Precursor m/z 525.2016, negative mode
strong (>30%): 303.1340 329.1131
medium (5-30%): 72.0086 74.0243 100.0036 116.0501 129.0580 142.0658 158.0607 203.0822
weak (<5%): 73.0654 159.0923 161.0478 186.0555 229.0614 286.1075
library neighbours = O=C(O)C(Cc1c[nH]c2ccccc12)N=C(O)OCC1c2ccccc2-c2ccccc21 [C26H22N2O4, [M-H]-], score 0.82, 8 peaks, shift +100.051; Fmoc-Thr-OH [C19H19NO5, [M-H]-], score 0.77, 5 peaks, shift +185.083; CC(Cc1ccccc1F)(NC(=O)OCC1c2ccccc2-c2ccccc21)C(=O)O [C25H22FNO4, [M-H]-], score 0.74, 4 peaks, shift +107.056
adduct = [M-H]-
neutral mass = 526.2104
formula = C31H30N2O6
rdbe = 18
class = Benzenoids > Fluorenes
smiles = CC(C)(C)OC(=O)n1cc(CC(NC(=O)OCC2c3ccccc3-c3ccccc32)C(=O)O)c2ccccc21
name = Fmoc-D-Trp(Boc)-OH
instrument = Orbitrap ID-X
collision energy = stepped or merged NCE 15/20/60
